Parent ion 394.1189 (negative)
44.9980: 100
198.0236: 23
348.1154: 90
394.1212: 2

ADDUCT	[M+HCOO]-
FORMULA	C15H19N5O3S
SMILES	Cc1ccc(S(=O)(=O)N2CCCC2c2nncn2C)cc1C(N)=O
INSTRUMENT	Orbitrap ID-X
COLLISION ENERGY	NCE 15
